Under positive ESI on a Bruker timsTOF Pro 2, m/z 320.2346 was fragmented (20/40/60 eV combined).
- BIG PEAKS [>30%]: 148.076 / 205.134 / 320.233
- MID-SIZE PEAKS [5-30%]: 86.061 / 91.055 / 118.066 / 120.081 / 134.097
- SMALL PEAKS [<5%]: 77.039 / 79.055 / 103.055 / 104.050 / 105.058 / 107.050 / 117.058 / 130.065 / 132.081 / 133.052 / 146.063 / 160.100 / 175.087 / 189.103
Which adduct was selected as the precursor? [M+H]+. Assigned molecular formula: C18H29N3O2. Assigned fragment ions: 205.134 C12H17N2O+, 148.076 C9H10NO+, 134.097 C9H12N+, 120.081 C8H10N+, 118.066 C8H8N+, 105.058 C7H7N+, 91.055 C7H7+, 86.061 C4H8NO+. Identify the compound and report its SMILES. CC1CN(CCN(C)C(=O)c2ccccc2N(C)C)CC(C)O1. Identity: 2-(dimethylamino)-N-{2-[(2R,6S)-2,6-dimethylmorpholin-4-yl]ethyl}-N-methylbenzamide.
